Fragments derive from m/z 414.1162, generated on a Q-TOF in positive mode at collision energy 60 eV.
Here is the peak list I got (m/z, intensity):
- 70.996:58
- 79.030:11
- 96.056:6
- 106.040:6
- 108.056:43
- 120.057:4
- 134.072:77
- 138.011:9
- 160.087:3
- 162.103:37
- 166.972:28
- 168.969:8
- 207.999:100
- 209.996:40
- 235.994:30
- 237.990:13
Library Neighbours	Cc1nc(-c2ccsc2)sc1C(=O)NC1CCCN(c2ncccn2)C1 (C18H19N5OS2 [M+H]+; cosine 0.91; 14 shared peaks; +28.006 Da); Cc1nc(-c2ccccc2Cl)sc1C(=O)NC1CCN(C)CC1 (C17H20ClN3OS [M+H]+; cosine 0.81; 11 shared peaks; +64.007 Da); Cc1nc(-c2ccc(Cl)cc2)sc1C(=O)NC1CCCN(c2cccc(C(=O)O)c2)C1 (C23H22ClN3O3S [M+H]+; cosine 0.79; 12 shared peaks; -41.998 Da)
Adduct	[M+H]+
Neutral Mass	413.1077
Formula	C20H20ClN5OS
Smiles	Cc1nc(-c2cccc(Cl)c2)sc1C(=O)NC1CCCN(c2ncccn2)C1
